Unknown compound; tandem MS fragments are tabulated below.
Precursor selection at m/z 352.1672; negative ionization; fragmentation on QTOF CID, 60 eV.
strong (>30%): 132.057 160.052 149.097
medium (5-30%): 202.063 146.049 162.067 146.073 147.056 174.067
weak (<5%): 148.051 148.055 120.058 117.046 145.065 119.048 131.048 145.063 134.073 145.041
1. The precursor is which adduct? [M-H]-
2. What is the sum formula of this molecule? C20H23N3O3
3. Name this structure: 4-{2-[2-(butan-2-yl)phenoxy]acetyl}-8-methyl-1H,2H,3H,4H-pyrido[2,3-b]pyrazin-2-one
4. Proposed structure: CCC(C)c1ccccc1OCC(=O)N1CC(=O)Nc2c(C)ccnc21
